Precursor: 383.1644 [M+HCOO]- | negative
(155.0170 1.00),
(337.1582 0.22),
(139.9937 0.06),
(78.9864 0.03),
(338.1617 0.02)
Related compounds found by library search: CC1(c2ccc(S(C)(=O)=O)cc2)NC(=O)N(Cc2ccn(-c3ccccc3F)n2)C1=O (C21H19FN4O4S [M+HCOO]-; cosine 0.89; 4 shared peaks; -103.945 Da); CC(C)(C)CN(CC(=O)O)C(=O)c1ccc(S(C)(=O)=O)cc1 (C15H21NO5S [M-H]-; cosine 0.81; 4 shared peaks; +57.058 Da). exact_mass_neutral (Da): 338.1664. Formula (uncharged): C17H26N2O3S. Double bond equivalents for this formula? 6. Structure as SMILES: CCC1CCCCN1CCNC(=O)c1ccc(S(C)(=O)=O)cc1. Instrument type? Bruker timsTOF Pro 2. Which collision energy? 40 eV. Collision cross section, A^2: 199.1.
